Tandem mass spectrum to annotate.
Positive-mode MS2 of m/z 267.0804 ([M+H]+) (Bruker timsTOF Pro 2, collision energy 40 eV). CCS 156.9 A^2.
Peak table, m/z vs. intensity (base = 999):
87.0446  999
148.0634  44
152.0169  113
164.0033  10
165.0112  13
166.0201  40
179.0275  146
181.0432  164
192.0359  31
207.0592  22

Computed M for [M+H]+: 267.0804 - 1.0073 = 266.0731
Of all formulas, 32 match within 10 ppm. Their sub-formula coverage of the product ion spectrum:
C12H14N2O3S +2.3 ppm, 99%
C11H16ClFO4 +3.8 ppm, 84%
C10H16FO5P +4.5 ppm, 83%
We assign C12H14N2O3S, which fits the MS/MS peaks best (+2.3 ppm; RDBE = 7).
With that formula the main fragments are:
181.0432 C8H9N2OS+, loss of C4H6O2
179.0275 C8H7N2OS+, loss of C4H8O2
166.0201 C7H6N2OS+, loss of C5H9O2
148.0634 C8H8N2O+, loss of C4H7O2S
87.0446 C4H7O2+, loss of C8H8N2OS
Candidate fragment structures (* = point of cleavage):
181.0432 *Sc1nc2ccc(OC)cc2[nH]1
179.0275 *Sc1nc2ccc(OC)cc2[nH]1
166.0201 *Oc1ccc2nc(S*)[nH]c2c1
148.0634 *c1nc2ccc(OC)cc2[nH]1
Formula C12H14N2O3S - structure O=C(C)OCCSc1nc2ccc(OC)cc2[nH]1.
